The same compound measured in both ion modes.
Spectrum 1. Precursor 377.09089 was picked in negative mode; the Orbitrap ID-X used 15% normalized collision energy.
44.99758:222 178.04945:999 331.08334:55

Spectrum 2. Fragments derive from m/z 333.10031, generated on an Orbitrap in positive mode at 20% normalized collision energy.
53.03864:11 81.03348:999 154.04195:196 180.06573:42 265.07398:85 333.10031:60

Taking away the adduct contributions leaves 332.0927 from 377.09089 as [M+HCOO]-; 332.0930 from 333.10031 as [M+H]+.
Formula	C17H17ClN2O3
Fragments	from the [M+H]+ precursor, 265.07398 C13H14ClN2O2+; 180.06573 C9H10NO3+; 154.04195 C8H9ClN+; 81.03348 C5H5O+
Smiles	Cc1ccc(N2CC(C(=O)NCc3ccco3)CC2=O)cc1Cl
Name	1-(3-chloro-4-methylphenyl)-N-(furan-2-ylmethyl)-5-oxopyrrolidine-3-carboxamide
